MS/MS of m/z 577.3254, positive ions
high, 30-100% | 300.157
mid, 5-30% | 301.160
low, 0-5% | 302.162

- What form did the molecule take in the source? [2M+Na]+
- Formula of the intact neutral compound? C16H23NO3
- Equivalents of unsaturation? 6
- Which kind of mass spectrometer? Bruker timsTOF Pro 2
- CE: 40 eV
- Collision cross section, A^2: 242.4
